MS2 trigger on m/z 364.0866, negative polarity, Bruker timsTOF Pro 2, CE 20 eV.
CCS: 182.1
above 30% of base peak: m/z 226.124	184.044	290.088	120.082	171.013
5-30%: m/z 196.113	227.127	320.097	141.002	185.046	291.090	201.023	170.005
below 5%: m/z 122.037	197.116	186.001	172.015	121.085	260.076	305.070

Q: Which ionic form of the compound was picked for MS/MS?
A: [M-H]-
Q: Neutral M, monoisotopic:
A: 365.0933
Q: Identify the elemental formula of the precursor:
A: C17H18NO6S-
Q: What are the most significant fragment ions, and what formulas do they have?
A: 290.088 C15H16NO3S-, 184.044 C8H10NO2S-, 120.082 C8H10N-
Q: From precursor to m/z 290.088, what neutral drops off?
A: C2H2O3
Q: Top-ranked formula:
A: C17H19NO6S
Q: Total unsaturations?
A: 9
Q: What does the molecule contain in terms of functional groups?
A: carboxylic acid; methoxy; aniline nitrogen; sulfonamide; benzene ring
Q: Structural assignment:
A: COc1cc(S(=O)(=O)N(C)c2cccc(C)c2)cc(C(=O)O)c1OC
